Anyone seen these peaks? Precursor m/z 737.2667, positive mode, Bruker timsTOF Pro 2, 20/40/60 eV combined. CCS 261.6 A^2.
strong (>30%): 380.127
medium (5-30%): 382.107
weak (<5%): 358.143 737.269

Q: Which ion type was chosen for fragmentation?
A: [2M+Na]+
Q: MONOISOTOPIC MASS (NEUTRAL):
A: 357.1376
Q: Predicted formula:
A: C20H20FNO4
Q: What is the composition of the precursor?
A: C40H40F2N2NaO8+
Q: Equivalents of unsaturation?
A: 11
